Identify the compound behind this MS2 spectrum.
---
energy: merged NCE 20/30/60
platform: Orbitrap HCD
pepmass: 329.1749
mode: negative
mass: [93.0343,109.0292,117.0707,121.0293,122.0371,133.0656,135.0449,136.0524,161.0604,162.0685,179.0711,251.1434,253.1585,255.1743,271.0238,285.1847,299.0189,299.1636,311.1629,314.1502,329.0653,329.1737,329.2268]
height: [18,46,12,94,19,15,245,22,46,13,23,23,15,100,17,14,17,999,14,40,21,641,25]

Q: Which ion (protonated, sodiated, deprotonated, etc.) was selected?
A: [M-H]-
Q: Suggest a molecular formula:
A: C20H26O4
Q: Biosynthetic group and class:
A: Shikimates and Phenylpropanoids; Diarylheptanoids; Linear diarylheptanoids
Q: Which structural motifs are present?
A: phenol; alcohol; methoxy; benzene ring
Q: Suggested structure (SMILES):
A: COc1cc(CCC(O)CC(O)CCc2ccccc2)ccc1O
Q: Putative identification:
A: 1-(4-hydroxy-3-methoxyphenyl)-7-phenylheptane-3,5-diol
Q: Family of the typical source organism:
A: Zingiberaceae
